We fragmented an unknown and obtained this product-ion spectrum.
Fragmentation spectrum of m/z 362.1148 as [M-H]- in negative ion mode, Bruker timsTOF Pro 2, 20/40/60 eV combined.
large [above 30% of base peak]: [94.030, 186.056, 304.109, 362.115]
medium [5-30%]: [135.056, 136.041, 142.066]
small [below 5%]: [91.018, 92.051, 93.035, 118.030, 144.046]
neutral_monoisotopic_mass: 363.1219
Precursor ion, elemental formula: C20H16N3O4-
Top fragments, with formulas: 186.056 C11H8NO2-; 142.066 C10H8N-; 136.041 C7H6NO2-; 135.056 C7H7N2O-; 94.030 C5H4NO-
Annotation, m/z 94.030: C5H4NO-
Interpret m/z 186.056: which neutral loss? C9H8N2O2
State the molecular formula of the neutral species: C20H17N3O4
How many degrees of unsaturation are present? 14
Notes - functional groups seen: amide; benzene ring; pyridine
Proposed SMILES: NC(=O)c1ccc(NC(=O)COc2cccc(Oc3ccccn3)c2)cc1
